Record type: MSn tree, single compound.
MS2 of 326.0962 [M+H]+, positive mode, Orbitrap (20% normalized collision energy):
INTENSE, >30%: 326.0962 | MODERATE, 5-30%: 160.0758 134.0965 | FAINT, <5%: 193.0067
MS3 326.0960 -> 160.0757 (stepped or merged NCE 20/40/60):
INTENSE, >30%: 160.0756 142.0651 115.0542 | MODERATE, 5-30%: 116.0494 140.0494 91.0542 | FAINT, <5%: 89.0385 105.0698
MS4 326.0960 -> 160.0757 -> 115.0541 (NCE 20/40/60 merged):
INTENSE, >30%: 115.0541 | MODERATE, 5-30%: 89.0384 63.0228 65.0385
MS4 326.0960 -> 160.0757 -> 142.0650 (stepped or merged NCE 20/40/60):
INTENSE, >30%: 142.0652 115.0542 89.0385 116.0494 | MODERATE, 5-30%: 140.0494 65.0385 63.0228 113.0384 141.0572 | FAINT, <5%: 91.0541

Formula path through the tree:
C17H16N3O2S+ -(C7H6N2OS)-> C10H10NO+ -(CH3NO)-> C9H7+
C17H16N3O2S+ -(C7H6N2OS)-> C10H10NO+ -(H2O)-> C10H8N+
1. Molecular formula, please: C17H15N3O2S
2. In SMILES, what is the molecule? O=C(Cc1nnc(-c2ccsc2)o1)N1CCc2ccccc2C1
3. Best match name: 1-(1,2,3,4-TETRAHYDROISOQUINOLIN-2-YL)-2-[5-(THIOPHEN-3-YL)-1,3,4-OXADIAZOL-2-YL]ETHAN-1-ONE
